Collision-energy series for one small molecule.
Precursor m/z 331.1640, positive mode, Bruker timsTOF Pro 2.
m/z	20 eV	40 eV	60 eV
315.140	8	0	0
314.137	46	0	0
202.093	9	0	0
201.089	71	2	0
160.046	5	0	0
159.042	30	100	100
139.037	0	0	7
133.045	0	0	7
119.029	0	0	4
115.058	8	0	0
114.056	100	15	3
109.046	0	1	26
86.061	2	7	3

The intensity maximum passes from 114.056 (C5H8NO2+) at low energy to 159.042 (C8H6F3+) at high energy.
What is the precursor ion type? [M+H]+. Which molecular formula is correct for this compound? C16H21F3N2O2. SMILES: CC(CC(N)=O)C(=O)NC(c1cccc(C(F)(F)F)c1)C(C)C.
